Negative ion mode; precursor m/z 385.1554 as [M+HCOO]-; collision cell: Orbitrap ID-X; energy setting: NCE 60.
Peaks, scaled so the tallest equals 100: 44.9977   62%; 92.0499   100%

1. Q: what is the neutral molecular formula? C15H24N4O3S
2. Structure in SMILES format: N1(S(=O)(=O)N(C)C)CCC(CNC(=O)Nc2ccccc2)CC1
